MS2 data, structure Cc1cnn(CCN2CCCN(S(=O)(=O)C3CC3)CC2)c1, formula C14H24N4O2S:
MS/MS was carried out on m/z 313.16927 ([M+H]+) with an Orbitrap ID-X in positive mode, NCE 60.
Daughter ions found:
56.04916 35
57.05698 15
58.06480 74
68.04909 18
69.05691 37
70.06475 74
71.07255 42
72.08037 28
82.06473 44
83.07254 29
84.08037 28
96.08037 36
97.07567 12
97.08822 53
98.08344 13
111.09127 51
125.10695 75
126.11478 100
174.05824 21
231.11628 50
